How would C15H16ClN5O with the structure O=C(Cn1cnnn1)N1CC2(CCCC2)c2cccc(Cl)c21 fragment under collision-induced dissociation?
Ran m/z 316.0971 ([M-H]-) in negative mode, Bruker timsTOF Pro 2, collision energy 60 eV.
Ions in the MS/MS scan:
Big peaks (30-100%): 176.0269 [C10H7ClN-] 206.0742 [C12H13ClN-]. Mid-size peaks (5-30%): 109.0161 [C3HN4O-] 142.0652 [C10H8N-] 170.0978 [C12H12N-] 189.0363 204.0567. Small peaks (0-5%): 116.0505 [C8H6N-].
CCS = 175.3
